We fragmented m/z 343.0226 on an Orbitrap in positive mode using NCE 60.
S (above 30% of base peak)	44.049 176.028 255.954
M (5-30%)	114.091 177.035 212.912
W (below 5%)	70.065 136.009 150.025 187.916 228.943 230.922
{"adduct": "[M+H]+", "formula": "C12H15BrN4OS", "smiles": "Brc1cc2ncnc(NCCN3CCOCC3)c2s1"}
